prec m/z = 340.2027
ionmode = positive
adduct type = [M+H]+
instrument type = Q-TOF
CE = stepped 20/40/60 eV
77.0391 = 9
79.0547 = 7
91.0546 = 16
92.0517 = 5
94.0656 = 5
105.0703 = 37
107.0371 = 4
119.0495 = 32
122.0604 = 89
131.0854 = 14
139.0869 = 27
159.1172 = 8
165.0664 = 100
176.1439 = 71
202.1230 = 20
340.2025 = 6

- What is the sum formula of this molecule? C20H25N3O2
- Proposed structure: COc1cccc(CNC(=O)N2CCCCC2c2ccc(C)cc2)n1
